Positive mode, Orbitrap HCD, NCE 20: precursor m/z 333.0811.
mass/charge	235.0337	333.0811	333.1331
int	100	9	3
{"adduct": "[M+H]+", "formula": "C15H13FN4O2S", "fragments": "235.0337 C11H8FN2OS+", "smiles": "Cc1cc(NC(=O)CSc2nccn2-c2ccc(F)cc2)no1"}
